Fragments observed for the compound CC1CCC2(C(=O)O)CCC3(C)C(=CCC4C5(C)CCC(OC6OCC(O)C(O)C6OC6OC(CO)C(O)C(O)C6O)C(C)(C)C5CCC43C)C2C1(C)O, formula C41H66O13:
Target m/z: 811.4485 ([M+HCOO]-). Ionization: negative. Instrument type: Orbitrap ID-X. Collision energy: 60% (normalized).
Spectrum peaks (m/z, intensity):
|#|m/z|relative abundance|
|---|---|---|
|1|59.013|548|
|2|71.013|1000|
|3|73.029|356|
|4|83.013|262|
|5|85.029|682|
|6|89.024|183|
|7|101.024|777|
|8|113.024|361|
